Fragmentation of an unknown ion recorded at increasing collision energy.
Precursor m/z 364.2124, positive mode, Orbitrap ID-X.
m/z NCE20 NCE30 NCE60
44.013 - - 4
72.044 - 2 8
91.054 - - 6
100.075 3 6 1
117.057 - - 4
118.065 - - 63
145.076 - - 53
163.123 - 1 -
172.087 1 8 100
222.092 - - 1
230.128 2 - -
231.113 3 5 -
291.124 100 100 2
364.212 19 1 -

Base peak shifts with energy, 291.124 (C17H15N4O+) first, then 172.087 (C10H10N3+) at the top of the ramp.
ADDUCT	[M+H]+
FORMULA	C21H25N5O
SMILES	CCN(CC)C(=O)c1ccc(NCc2ccc(-n3cncn3)c(C)c2)cc1
